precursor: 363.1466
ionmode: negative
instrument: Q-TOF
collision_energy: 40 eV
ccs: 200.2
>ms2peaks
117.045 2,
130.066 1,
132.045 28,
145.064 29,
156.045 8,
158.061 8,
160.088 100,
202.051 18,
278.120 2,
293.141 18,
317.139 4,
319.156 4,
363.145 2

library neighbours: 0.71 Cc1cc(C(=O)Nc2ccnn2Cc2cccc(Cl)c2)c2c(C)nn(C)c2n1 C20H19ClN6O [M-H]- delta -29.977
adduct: [M-H]-
formula: C20H20N4O3
rdbe: 13
smiles: Cc1cc(C(=O)Nc2ccc(C3CC3C(=O)O)cc2)c2c(C)nn(C)c2n1
name: rac-(1R,2R)-2-(4-{1,3,6-trimethyl-1H-pyrazolo[3,4-b]pyridine-4-amido}phenyl)cyclopropane-1-carboxylic acid
